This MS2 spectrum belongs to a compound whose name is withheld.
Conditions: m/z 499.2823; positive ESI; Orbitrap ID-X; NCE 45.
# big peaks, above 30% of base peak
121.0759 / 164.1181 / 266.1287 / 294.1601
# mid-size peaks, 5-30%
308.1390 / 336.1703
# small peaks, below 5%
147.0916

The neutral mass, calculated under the [M+H]+ assumption, is 499.2823 - 1.0073 = 498.2750 Da.
Elemental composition C29H34N6O2 (+1.4 ppm, RDBE 16), picked from 78 formulas within 5 ppm.
Fragment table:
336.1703 C20H22N3O2+, loss of C9H13N3
308.1390 C18H18N3O2+, loss of C11H17N3
294.1601 C18H20N3O+, loss of C11H15N3O
266.1287 C16H16N3O+, loss of C13H19N3O
164.1181 C9H14N3+, loss of C20H21N3O2
121.0759 C7H9N2+, loss of C22H26N4O2
Bond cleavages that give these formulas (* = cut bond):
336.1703 *C(=O)CCc1c(OCC)nc2c(c(C)nn2-c2cccc(C)c2)c1C
308.1390 *Oc1nc2c(c(C)nn2-c2cccc(C)c2)c(C)c1CCC(*)=O
294.1601 *Cc1c(OCC)nc2c(c(C)nn2-c2cccc(C)c2)c1C
164.1181 *N1CCN(c2ccccn2)CC1
Everything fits CCOc1nc2c(c(C)nn2-c2cccc(C)c2)c(C)c1CCC(=O)N1CCN(c2ccccn2)CC1, a C29H34N6O2 molecule.
